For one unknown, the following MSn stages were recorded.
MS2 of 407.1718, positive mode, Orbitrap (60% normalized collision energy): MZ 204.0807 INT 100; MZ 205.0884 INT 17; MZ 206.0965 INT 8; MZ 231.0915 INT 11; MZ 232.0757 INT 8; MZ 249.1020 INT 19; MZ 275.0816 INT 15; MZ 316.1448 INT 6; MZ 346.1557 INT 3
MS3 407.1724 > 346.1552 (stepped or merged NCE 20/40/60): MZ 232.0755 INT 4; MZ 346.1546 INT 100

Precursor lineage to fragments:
C22H23N4O4+ -(CH3NO2)-> C21H20N3O2+
Adduct	[M+H]+
Formula	C22H22N4O4
Smiles	N(CCCC(NC(=O)c1cc(-c2ccccc2)nc2ccccc12)C(=O)O)C(N)=O
Name	EiM08-12208
